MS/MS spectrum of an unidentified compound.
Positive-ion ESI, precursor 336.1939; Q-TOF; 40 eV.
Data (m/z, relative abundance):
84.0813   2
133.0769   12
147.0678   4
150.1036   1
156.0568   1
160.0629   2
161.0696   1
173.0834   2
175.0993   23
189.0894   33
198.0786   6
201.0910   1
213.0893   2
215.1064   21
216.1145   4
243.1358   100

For [M+H]+ the neutral molecule weighs 336.1939 - 1.0073 = 335.1866.
Filtering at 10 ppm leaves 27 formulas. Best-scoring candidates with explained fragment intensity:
C15H22FN7O -1.1 ppm, 96%
C18H21N7 +2.3 ppm, 99%
C17H25N3O4 +6.3 ppm, 67%
C15H25N7S -7.7 ppm, 95%
Fragment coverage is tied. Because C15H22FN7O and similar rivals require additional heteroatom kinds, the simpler C18H21N7 is chosen (+2.3 ppm; RDBE 12).
Explaining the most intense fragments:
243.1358 C12H15N6+, loss of C6H7N
216.1145 C10H12N6+, loss of C8H10N
215.1064 C10H11N6+, loss of C8H11N
198.0786 C10H8N5+, loss of C8H14N2
189.0894 C8H9N6+, loss of C10H13N
175.0993 C9H11N4+, loss of C9H11N3
147.0678 C7H7N4+, loss of C11H15N3
133.0769 C8H9N2+, loss of C10H13N5
Formula C18H21N7 - structure Nc1nc(N2CCCC(Nc3ccccc3)C2)cc(-n2cccn2)n1.
